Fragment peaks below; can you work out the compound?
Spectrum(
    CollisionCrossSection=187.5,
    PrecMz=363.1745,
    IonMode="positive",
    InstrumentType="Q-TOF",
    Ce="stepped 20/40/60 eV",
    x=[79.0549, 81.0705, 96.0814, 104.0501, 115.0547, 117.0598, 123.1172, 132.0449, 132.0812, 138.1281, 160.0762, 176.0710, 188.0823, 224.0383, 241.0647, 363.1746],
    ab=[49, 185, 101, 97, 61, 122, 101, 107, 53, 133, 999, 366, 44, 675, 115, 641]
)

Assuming [M+H]+, what neutral mass results? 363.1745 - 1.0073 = 362.1672 Da.
For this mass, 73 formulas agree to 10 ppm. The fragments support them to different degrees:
C17H20F2N6O +1.5 ppm, 83%
C14H21F3N6O2 -1.6 ppm, 69%
C19H26N2O3S +2.2 ppm, 93%
C15H25F2N4O2P -3.0 ppm, 70%
C13H27N6O2PS +5.1 ppm, 70%
Chosen: C19H26N2O3S. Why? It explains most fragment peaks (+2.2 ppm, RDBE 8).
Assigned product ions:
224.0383 C10H10NO3S+, loss of C9H17N
160.0762 C10H10NO+, loss of C9H17NO2S
138.1281 C9H16N+, loss of C10H11NO3S
132.0449 C8H6NO+, loss of C11H21NO2S
117.0598 C5H11NS+, loss of C14H16NO3
96.0814 C6H10N+, loss of C13H17NO3S
81.0705 C6H9+, loss of C13H18N2O3S
Which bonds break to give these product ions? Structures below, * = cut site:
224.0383 *S(=O)(=O)c1ccc(N2CCCC2=O)cc1
160.0762 *c1ccc(N2CCCC2=O)cc1
138.1281 *N1CCCC2CCCCC21
81.0705 *C1CCCCC1*
Final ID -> S(=O)(=O)(c1ccc(N2CCCC2=O)cc1)N1CCCC2CCCCC21 | C19H26N2O3S
